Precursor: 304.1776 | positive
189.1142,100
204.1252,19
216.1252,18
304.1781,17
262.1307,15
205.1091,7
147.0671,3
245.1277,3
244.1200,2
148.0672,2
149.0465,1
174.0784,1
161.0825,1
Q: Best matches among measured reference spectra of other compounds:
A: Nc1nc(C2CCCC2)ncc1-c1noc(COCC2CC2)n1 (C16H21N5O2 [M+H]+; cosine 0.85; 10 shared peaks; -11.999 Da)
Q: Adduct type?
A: [M+H]+
Q: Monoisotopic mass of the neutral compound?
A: 303.1695
Q: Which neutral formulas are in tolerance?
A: C15H21N5O2 (+2.6 ppm), C10H21F4N5O (+6.9 ppm), C12H25N5O2S (-8.5 ppm); 14 CHNOPSFCl formulas within 10 ppm
Q: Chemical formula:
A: C15H21N5O2
Q: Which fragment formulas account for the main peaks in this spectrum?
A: 262.1307 C12H16N5O2+, 216.1252 C11H14N5+, 205.1091 C10H13N4O+, 204.1252 C10H14N5+, 189.1142 C10H13N4+
Q: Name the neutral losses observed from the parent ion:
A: C3H6 (propene) to 262.1307
Q: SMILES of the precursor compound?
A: CC(C)OCc1nc(-c2cnc(C3CCCC3)nc2N)no1
Q: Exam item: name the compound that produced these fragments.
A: 2-cyclopentyl-5-{5-[(propan-2-yloxy)methyl]-1,2,4-oxadiazol-3-yl}pyrimidin-4-amine
Q: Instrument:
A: Bruker timsTOF Pro 2
Q: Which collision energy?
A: 40 eV
Q: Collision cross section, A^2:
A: 180.4
